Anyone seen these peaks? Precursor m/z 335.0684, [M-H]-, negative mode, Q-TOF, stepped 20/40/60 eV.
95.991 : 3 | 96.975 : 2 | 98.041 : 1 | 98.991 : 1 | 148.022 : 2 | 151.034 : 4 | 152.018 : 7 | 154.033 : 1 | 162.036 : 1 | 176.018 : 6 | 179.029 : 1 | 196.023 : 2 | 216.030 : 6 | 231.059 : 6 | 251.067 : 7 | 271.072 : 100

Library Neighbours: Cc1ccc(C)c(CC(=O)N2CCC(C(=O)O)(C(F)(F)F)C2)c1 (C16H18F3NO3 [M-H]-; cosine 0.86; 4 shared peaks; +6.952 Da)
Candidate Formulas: C13H15F3N2O3S (+0.4 ppm), C15H19ClF2O2S (-1.7 ppm), C8H19ClFN4O5P (-2.6 ppm), C15H14ClFN4O2 (-9.7 ppm); 105 CHNOPSFCl formulas within 10 ppm
Formula: C13H15F3N2O3S
Smiles: CCc1nc(CC(=O)N2CCC(C(=O)O)(C(F)(F)F)C2)cs1
Name: 1-[2-(2-ethyl-1,3-thiazol-4-yl)acetyl]-3-(trifluoromethyl)pyrrolidine-3-carboxylic acid
